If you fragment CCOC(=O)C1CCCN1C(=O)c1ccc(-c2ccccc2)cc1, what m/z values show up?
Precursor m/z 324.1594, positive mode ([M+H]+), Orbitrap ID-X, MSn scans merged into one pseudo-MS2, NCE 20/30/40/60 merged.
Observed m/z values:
181.0648: 1000 C13H9O+, 152.0620: 507 C12H8+, 153.0697: 389 C12H9+, 250.1228: 94 C17H16NO+, 169.0648: 44, 324.1590: 41 C20H22NO3+, 126.0463: 35, 150.0464: 31, 171.0804: 29, 151.0542: 26 C12H7+, 278.1179: 25 C18H16NO2+
